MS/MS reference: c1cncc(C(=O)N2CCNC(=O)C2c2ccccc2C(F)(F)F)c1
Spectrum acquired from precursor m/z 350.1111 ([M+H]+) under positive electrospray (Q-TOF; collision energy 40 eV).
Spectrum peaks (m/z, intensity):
strong (>30%): 78.034 106.029 185.072
medium (5-30%): 149.072 157.076 177.083 204.070 205.078 224.076 262.098 290.093 310.099
Collision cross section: 173.9
